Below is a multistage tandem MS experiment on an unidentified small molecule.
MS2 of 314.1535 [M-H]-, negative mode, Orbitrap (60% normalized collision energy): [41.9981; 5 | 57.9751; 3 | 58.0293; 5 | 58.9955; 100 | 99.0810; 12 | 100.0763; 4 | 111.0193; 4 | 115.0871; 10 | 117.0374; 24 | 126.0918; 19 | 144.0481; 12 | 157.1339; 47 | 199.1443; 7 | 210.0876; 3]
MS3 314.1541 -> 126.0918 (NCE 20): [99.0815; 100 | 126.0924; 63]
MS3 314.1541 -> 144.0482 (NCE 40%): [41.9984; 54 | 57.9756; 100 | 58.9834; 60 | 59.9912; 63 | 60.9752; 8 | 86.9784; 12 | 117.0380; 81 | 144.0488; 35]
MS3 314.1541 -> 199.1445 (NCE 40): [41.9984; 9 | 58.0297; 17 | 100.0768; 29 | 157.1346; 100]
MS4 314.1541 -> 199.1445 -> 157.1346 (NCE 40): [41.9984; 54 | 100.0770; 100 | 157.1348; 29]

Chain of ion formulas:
C14H24N3O3S- -(C7H12N2O2S)-> C7H12NO-
C14H24N3O3S- -(C8H14N2O2)-> C6H10NOS-
C14H24N3O3S- -(C4H5NOS)-> C10H19N2O2- -(C2H2O)-> C8H17N2O-
Molecular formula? C14H25N3O3S. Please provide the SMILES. CC(=O)NCCCNC(=O)C1CSCN1C(=O)C(C)(C)C.
